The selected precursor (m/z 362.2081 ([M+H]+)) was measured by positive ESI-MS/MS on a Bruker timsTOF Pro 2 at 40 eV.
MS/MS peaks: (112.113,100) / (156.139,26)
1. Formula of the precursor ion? C19H28N3O4+
2. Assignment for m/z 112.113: C7H14N+
3. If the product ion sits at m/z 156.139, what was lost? C10H10N2O3
4. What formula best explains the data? C19H27N3O4
5. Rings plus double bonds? 8
6. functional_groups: alcohol; methoxy; tertiary amine; benzene ring
7. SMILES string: c1cc(OC)cc(OC)c1-c1noc(CN2CCCCCC2CCO)n1
